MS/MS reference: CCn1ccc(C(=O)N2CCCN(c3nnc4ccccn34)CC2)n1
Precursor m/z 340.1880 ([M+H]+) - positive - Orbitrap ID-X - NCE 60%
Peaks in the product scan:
93.044[3];95.024[44];113.034[6];123.055[79];141.065[100];147.066[3];175.098[3]
